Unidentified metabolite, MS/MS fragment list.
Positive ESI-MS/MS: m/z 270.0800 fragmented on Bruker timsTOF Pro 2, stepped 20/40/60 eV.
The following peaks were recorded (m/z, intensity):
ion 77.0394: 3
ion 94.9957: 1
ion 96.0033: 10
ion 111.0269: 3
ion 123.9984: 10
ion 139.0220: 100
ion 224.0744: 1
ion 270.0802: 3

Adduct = [M+H]+
Formula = C12H15NO4S
Smiles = CCc1ccc(C(=O)N2CCOC(C(=O)O)C2)s1
